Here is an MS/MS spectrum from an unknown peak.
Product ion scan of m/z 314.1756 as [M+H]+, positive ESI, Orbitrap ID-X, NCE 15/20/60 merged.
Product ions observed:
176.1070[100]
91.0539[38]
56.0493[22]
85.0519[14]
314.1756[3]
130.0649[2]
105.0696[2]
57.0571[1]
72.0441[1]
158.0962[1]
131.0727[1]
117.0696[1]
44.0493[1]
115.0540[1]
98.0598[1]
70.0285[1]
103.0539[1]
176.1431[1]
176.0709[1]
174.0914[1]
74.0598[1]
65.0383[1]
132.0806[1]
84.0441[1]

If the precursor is [M+H]+, then M = 314.1756 - 1.0073 = 313.1683 Da.
Only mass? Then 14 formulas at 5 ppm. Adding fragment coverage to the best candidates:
C12H23N7OS -0.5 ppm, 100%
C19H23NO3 +1.7 ppm, 100%
C13H24N5O2P +5.0 ppm, 100%
Fragment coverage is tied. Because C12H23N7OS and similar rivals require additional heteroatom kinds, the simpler C19H23NO3 is chosen (+1.7 ppm; RDBE 9).
The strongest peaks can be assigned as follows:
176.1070 C11H14NO+, loss of C8H10O2
91.0539 C7H7+, loss of C12H17NO3; benzyl/tropylium
85.0519 C4H7NO+, loss of C15H17O2
56.0493 C3H6N+, loss of C16H18O3
These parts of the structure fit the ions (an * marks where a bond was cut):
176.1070 *C(c1ccccc1)C1CNCCO1
91.0539 *C(*)c1ccccc1
85.0519 *C1CNCCO1
56.0493 *CCNC*
Our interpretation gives Reboxetine (C19H23NO3): c1cccc(OC(c2ccccc2)C2CNCCO2)c1OCC
Any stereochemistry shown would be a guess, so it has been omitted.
